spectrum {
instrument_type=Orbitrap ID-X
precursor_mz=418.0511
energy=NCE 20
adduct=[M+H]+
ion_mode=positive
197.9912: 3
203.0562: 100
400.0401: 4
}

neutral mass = 417.0437
formula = C17H16BrN5O3
precursor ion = C17H17BrN5O3+
fragments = 400.0401 C17H15BrN5O2+; 203.0562 C9H7N4O2+; 197.9912 C8H9BrN+
smiles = Cc1c(C(=O)NCC(O)c2cccc(Br)c2)cnn1-c1ccc(=O)[nH]n1
